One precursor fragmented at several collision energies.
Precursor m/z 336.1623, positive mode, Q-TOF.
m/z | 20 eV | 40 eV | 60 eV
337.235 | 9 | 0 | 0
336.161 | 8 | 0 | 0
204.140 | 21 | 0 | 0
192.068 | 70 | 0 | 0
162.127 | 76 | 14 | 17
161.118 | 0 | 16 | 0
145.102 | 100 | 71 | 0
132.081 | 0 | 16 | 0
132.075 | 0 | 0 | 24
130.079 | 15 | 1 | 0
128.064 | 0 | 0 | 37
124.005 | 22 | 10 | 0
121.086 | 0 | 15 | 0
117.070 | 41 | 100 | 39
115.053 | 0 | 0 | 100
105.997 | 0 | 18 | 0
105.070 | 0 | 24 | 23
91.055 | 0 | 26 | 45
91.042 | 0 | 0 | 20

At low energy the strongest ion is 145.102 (C11H13+), but at high energy 115.053 (C9H7+) outgrows it.
{"adduct": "[M+H]+", "fragments": "192.068 C7H14NO3S+; 162.127 C11H16N+; 145.102 C11H13+; 132.081 C9H10N+; 130.079 C10H10+; 124.005 C2H6NO3S+; 117.070 C9H9+; 115.053 C9H7+", "formula": "C18H25NO3S", "smiles": "Cc1ccccc1C1(CNC(=O)CS(=O)(=O)C2CCCC2)CC1"}
